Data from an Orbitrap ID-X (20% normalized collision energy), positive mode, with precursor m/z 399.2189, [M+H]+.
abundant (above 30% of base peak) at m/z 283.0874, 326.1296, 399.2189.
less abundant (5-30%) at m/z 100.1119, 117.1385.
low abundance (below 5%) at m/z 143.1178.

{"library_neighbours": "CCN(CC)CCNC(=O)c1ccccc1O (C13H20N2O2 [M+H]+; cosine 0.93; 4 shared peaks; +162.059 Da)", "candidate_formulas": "C18H32F2O7 (0.0 ppm), C15H35N4O4PS (-0.1 ppm), C22H27FN4O2 (-0.5 ppm), C22H35FOS2 (+0.7 ppm); 33 CHNOPSFCl formulas within 5 ppm", "formula": "C22H27FN4O2", "class": "Indoles and derivatives / Indolines", "name": "Sunitinib", "smiles": "CCN(CC)CCNC(=O)c1c(C)[nH]c(C=C2C(=O)Nc3ccc(F)cc32)c1C"}
